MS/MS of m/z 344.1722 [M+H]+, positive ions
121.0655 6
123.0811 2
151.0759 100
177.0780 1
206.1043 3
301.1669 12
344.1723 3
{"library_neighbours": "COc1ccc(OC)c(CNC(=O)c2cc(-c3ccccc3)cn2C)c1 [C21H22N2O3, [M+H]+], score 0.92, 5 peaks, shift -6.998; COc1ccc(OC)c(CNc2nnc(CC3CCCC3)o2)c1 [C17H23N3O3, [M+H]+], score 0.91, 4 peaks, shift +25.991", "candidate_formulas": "C17H21N5O3 (+1.4 ppm), C12H21F4N5O2 (+5.2 ppm), C16H25NO7 (+5.3 ppm), C17H21F4N3 (-6.5 ppm), C14H31Cl2N3S (+9.8 ppm); 43 CHNOPSFCl formulas within 10 ppm", "formula": "C17H21N5O3", "fragments": "301.1669 C16H21N4O2+, 151.0759 C9H11O2+, 121.0655 C8H9O+", "smiles": "COc1ccc(OC)c(CNC(=O)Nc2cc(C)n(CCC#N)n2)c1", "instrument": "Bruker timsTOF Pro 2", "collision_energy": "20 eV", "ccs": "180.5"}
